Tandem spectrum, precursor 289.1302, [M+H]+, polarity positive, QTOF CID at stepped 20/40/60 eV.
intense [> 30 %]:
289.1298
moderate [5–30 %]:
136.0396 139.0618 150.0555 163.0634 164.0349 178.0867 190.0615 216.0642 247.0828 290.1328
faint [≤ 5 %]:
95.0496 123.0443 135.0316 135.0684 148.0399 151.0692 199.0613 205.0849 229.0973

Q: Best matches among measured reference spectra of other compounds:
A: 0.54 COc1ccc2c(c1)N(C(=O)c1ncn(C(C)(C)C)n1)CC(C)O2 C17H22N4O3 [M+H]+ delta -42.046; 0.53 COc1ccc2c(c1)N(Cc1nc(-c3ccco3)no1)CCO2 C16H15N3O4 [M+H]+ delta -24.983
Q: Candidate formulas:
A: C14H16N4O3 (+2.4 ppm), C13H21ClN2O3 (-4.0 ppm), C8H18F2N4O5 (-5.6 ppm), C8H17N8O2P (+6.0 ppm), C9H22F2N4S2 (-8.6 ppm); 29 CHNOPSFCl formulas within 10 ppm
Q: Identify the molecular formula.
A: C14H16N4O3
Q: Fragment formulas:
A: 247.0828 C11H11N4O3+; 178.0867 C10H12NO2+; 164.0349 C8H6NO3+; 163.0634 C7H7N4O+; 150.0555 C8H8NO2+; 139.0618 C5H7N4O+; 136.0396 C7H6NO2+; 135.0316 C5H3N4O+
Q: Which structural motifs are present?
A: amide; methoxy; benzene ring
Q: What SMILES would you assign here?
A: COc1ccc2c(c1)N(C(=O)c1cnnn1C)CC(C)O2
